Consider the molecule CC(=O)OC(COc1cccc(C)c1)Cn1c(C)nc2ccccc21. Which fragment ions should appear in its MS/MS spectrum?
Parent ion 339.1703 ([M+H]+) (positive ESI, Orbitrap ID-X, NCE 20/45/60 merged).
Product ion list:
dominant, > 30 %: m/z 339.1708 [C20H23N2O3+]	119.0851 [C9H11+]	147.0801 [C10H11O+]	112.1118	91.0538 [C7H7+]
intermediate, 5–30 %: m/z 117.0694 [C9H9+]	157.0758 [C10H9N2+]	173.1070 [C11H13N2+]	105.0695 [C8H9+]	129.0694 [C10H9+]	133.0757 [C8H9N2+]	132.0565 [C9H8O+]
